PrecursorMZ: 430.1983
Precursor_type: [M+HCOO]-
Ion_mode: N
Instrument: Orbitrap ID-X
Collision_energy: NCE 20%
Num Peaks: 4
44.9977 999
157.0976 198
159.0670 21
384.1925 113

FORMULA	C21H27N3O4
SMILES	C(=O)(NCCc1ccc(OC)c2ccccc12)N1CC(O)C(CC(=O)NC)C1
